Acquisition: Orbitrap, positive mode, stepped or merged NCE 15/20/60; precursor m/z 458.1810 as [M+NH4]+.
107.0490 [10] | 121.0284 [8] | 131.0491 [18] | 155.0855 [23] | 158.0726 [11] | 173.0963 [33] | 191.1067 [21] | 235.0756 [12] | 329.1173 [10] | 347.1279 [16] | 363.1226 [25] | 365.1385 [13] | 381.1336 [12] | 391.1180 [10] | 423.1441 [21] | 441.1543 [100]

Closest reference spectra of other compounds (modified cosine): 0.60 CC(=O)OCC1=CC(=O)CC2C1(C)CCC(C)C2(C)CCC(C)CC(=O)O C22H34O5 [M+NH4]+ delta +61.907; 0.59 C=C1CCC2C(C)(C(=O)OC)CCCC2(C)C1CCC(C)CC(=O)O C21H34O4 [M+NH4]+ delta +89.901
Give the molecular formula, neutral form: C24H24O8
Write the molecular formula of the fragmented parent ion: C24H28NO8+
NP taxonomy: Shikimates and Phenylpropanoids / Lignans / Neolignans
Compound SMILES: C(c1cc(CC2(C(=O)OC)OC(=O)C(O)=C2c2ccc(O)cc2)ccc1O)C1OC1(C)C
What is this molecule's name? Butyrolactone III
